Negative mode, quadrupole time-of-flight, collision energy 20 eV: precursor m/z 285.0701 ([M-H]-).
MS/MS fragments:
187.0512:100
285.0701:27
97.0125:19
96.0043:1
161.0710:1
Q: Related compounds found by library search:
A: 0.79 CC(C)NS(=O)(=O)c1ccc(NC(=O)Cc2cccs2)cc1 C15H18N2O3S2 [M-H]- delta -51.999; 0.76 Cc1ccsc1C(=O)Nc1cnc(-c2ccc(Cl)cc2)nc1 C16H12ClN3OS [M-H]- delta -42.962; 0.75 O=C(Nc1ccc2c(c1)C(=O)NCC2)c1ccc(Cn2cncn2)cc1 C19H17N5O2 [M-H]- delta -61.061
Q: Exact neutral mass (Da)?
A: 286.0776
Q: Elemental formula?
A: C15H14N2O2S
Q: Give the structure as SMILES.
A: O=C(Cc1cccs1)Nc1ccc2c(c1)CCC(=O)N2
